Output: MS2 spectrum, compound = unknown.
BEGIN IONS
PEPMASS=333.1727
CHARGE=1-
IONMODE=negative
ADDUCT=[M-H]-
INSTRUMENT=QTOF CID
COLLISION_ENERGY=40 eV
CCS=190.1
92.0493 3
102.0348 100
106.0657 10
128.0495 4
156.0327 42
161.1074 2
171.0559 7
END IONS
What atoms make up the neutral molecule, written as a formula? C20H22N4O. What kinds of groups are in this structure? aniline nitrogen; nitrile; urea; benzene ring; piperazine. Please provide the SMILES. CC(NC(=O)N1CCN(c2ccccc2)CC1)c1ccc(C#N)cc1.
